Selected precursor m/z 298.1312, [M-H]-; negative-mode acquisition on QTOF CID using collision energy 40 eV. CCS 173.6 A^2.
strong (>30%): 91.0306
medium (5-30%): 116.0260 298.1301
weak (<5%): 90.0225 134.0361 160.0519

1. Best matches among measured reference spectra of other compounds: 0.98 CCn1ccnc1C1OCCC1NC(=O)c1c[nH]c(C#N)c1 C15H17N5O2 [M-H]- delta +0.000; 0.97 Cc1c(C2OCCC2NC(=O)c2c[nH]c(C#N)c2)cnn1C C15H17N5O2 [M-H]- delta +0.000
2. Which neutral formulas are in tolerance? C7H19ClFN9O (-0.1 ppm), C15H17N5O2 (+0.8 ppm), C10H18ClN9 (+3.7 ppm), C12H23F2NO3S (+6.0 ppm), C8H22FN7S2 (+7.6 ppm); 25 CHNOPSFCl formulas within 10 ppm
3. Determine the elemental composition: C15H17N5O2
4. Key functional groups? amide, nitrile, pyrazole
5. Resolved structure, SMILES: Cn1cc(C2OCCCC2NC(=O)c2c[nH]c(C#N)c2)cn1
